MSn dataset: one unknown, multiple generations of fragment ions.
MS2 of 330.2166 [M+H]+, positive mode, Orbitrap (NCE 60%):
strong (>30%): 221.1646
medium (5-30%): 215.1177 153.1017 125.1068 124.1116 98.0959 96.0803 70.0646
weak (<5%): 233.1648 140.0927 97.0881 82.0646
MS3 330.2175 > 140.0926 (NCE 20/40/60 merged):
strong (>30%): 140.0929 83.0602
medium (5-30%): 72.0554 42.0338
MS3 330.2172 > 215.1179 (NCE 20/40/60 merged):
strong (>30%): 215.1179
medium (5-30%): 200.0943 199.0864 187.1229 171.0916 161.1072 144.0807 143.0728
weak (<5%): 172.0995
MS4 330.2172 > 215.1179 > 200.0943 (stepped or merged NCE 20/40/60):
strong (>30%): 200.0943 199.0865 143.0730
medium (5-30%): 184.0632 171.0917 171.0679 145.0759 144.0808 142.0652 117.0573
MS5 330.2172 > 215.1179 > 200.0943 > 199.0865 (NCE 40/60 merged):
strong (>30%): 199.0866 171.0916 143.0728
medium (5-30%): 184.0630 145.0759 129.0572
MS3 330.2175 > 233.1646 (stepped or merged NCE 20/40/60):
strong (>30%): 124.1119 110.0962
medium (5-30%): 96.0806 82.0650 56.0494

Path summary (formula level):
C19H28N3O2+ -(C6H13NO)-> C13H15N2O+ -(CH3)-> C12H12N2O+ -(H)-> C12H11N2O+
C19H28N3O2+ -(C5H7NO)-> C14H21N2O+
Question: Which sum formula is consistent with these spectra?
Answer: C19H27N3O2
Question: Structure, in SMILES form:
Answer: Cc1cc(OCC2CCN(C3CCN(C4CC4)C3=O)CC2)ccn1
